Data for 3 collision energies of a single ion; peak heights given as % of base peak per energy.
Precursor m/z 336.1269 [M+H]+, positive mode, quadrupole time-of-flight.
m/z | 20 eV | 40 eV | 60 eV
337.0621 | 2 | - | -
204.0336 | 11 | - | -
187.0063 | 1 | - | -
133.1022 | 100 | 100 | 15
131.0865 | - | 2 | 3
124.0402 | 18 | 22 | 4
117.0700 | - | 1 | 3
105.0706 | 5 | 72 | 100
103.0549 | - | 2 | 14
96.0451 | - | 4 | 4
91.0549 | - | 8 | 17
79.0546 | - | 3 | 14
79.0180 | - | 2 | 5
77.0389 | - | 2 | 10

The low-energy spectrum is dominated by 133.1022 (C10H13+), the high-energy spectrum by 105.0706 (C8H9+).
1. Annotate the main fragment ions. 204.0336 C7H10NO4S+, 133.1022 C10H13+, 124.0402 C6H6NO2+, 105.0706 C8H9+, 103.0549 C8H7+, 91.0549 C7H7+, 79.0546 C6H7+, 77.0389 C6H5+
2. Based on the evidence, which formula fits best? C17H21NO4S
3. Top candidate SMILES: CCc1ccc(C(C)NC(=O)c2ccc(CS(C)(=O)=O)o2)cc1
